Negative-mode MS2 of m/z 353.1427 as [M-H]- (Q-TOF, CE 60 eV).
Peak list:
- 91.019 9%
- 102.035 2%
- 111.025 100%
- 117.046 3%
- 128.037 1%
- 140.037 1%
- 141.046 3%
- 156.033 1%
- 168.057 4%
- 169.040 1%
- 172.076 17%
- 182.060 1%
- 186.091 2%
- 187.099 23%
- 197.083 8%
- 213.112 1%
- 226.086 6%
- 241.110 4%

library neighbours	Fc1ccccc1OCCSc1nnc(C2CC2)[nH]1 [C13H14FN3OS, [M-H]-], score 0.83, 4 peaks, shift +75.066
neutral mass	354.1492
formula	C19H19FN4O2
precursor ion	C19H18FN4O2-
fragments	187.099 C10H11N4-; 111.025 C6H4FO-; 91.019 C6H3O-
smiles	CCc1nc(-c2ccccc2NC(=O)C(C)Oc2ccccc2F)n[nH]1
